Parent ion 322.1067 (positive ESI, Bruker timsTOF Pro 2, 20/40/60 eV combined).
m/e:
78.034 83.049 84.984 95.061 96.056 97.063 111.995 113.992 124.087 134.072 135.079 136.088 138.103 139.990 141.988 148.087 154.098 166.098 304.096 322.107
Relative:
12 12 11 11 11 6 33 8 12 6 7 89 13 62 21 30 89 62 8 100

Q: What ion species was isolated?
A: [M+H]+
Q: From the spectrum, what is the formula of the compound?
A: C14H16ClN5O2
Q: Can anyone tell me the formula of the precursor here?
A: C14H17ClN5O2+
Q: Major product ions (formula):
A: 166.098 C8H12N3O+, 154.098 C7H12N3O+, 148.087 C8H10N3+, 139.990 C6H3ClNO+, 138.103 C7H12N3+, 136.088 C7H10N3+, 111.995 C5H3ClN+, 78.034 C5H4N+
Q: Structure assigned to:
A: 3-chloro-N-{[(2S,3S)-2-(5-methyl-4H-1,2,4-triazol-3-yl)oxolan-3-yl]methyl}pyridine-4-carboxamide
Q: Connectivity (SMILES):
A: [nH]1c(C)nnc1C1OCCC1CNC(=O)c1ccncc1Cl
